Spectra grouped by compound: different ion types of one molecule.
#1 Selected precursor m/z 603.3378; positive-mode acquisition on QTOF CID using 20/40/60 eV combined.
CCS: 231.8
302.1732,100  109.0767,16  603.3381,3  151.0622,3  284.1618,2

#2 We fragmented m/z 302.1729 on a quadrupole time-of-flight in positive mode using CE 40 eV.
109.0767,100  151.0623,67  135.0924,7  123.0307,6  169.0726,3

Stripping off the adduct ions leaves 301.1653 from 603.3378 as [2M+H]+; 301.1656 from 302.1729 as [M+H]+.
FORMULA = C14H19N7O
FRAGMENTS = from the [M+H]+ precursor, 151.0623 C6H7N4O+, 135.0924 C8H11N2+, 123.0307 C4H3N4O+, 109.0767 C6H9N2+
SMILES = Cn1ncc2c1CCCN(C(=O)c1nc3n(n1)CCCN3)C2
NAME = 1-methyl-5-{4H,5H,6H,7H-[1,2,4]triazolo[1,5-a]pyrimidine-2-carbonyl}-1H,4H,5H,6H,7H,8H-pyrazolo[4,3-c]azepine
